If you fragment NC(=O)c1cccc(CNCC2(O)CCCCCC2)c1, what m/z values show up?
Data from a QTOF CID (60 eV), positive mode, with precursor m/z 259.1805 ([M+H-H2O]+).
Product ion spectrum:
77.0401 851 C6H5+
82.0659 384 C5H8N+
89.0405 489 C7H5+
106.0657 999 C7H8N+
116.0496 516 C8H6N+
134.0599 173 C8H8NO+
Collision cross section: 172.9
